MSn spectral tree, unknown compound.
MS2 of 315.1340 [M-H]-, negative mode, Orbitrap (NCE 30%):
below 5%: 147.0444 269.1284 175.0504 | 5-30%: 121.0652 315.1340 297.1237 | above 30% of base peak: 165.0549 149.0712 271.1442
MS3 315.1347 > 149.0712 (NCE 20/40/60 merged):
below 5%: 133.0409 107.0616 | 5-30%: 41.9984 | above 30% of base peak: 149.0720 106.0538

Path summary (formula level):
C17H19N2O4- -(C9H10O3)-> C8H9N2O-
Formula: C17H20N2O4
Structure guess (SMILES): CC(=O)Nc1ccc(NC(=O)C2CC(C)=CCC2C(=O)O)cc1
